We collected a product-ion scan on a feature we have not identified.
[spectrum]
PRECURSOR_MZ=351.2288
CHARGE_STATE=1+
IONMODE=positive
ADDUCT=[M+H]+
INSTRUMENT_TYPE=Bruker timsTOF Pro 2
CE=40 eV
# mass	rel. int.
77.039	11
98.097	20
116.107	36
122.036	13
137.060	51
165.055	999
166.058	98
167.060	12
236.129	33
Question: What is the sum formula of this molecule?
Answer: C19H30N2O4
Question: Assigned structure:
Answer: CC1CN(C(C)(C)CNC(=O)c2ccc(OC)c(OC)c2)CC(C)O1
